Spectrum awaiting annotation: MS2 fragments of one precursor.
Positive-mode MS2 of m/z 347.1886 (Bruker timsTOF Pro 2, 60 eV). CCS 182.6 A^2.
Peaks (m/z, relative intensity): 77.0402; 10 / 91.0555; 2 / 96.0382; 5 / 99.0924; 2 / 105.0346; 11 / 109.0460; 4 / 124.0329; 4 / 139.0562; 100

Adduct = [M+H]+
Neutral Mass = 346.1805
Precursor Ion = C18H24FN4O2+
Fragments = 139.0562 C8H8FO+, 109.0460 C7H6F+, 96.0382 C6H5F+
Formula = C18H23FN4O2
Rdbe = 9
Smiles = COc1ccc(CN2CCN(Cc3nnc(C4CC4)o3)CC2)cc1F
